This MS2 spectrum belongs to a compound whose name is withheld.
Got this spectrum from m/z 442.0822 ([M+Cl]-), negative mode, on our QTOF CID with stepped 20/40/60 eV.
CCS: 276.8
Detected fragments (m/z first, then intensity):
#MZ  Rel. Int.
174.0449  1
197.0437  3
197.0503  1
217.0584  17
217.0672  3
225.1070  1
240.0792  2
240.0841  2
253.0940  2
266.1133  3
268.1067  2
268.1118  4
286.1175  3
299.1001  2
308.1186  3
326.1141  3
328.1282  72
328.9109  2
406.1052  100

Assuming [M+Cl]-, subtracting the adduct gives 442.0822 - 34.9694 = 407.1128 Da for the neutral.
Candidates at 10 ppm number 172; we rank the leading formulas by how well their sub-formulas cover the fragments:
C16H20F3N3O4S +0.3 ppm, 99%
C14H23ClN5O5P +0.7 ppm, 99%
C14H17N9O4S +0.9 ppm, 99%
C15H18F4N5O2P -1.5 ppm, 99%
C16H20F3N3O4S or C14H17N9O4S? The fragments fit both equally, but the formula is C16H20F3N3O4S (+0.3 ppm, RDBE 7).
Assign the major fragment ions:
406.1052 C16H19F3N3O4S-, loss of hydrogen chloride (ClH)
328.1282 C15H17F3N3O2-, loss of CH3ClO2S
Likely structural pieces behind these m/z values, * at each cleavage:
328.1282 *N1CCCC(C(=O)Nc2ccc(NC(C)=O)cc2C(F)(F)F)C1
The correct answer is N-[4-acetamido-2-(trifluoromethyl)phenyl]-1-methanesulfonylpiperidine-3-carboxamide, C16H20F3N3O4S, SMILES CC(=O)Nc1ccc(NC(=O)C2CCCN(S(C)(=O)=O)C2)c(C(F)(F)F)c1.
